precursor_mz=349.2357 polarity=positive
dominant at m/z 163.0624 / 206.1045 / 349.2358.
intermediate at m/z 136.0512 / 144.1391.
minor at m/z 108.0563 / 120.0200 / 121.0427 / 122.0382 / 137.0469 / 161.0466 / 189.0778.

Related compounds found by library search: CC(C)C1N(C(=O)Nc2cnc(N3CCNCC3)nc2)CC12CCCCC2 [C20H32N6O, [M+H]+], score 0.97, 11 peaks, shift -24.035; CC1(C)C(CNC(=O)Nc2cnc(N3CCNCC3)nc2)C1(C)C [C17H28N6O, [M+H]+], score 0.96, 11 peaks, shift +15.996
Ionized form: [M+H]+
Neutral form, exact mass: 348.2274
Formulas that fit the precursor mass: C15H33N4O3P (-1.7 ppm), C16H33ClN4O2 (-2.2 ppm), C17H28N6O2 (+3.0 ppm), C19H34F2OS (-4.1 ppm), C22H28N4 (-8.5 ppm); 22 CHNOPSFCl formulas within 10 ppm
Formula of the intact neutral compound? C17H28N6O2
Calculated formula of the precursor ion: C17H29N6O2+
Fragment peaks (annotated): 206.1045 C9H12N5O+, 189.0778 C9H9N4O+, 163.0624 C7H7N4O+, 144.1391 C8H18NO+, 137.0469 C5H5N4O+
From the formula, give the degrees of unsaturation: 7
Which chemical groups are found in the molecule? alcohol; secondary amine; urea; piperazine; pyrimidine
2D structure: O=C(Nc1cnc(N2CCNCC2)nc1)N1CCCC(CCO)CC1
MS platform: Bruker timsTOF Pro 2
Energy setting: stepped 20/40/60 eV
